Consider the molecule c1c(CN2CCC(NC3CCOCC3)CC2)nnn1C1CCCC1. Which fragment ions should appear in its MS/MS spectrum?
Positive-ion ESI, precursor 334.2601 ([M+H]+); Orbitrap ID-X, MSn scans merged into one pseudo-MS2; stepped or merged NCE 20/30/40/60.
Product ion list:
334.2599:90 233.1762:100 179.1543:8 165.1135:7 154.1222:7 151.1229:20 137.1073:18 129.1385:14 124.1121:7 122.0963:98 95.0489:7 94.0649:15 93.0696:13 91.0540:13 84.0806:9 82.0650:7 80.0492:21 67.0540:22 56.0494:9 55.0541:9
